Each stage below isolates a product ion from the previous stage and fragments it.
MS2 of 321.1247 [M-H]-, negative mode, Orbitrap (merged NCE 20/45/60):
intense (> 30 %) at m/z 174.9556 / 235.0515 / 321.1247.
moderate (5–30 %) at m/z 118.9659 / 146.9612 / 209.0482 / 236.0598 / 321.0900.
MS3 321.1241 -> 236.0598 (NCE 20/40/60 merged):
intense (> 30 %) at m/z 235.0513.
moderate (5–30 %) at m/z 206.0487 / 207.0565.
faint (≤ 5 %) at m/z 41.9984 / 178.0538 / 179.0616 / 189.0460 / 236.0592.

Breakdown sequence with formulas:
C19H17N2O3- -(C5H9O)-> C14H8N2O2-
1. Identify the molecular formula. C19H18N2O3
2. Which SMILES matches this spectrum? N#Cc1ccccc1NC(=O)c1ccc(OCC2CCCO2)cc1
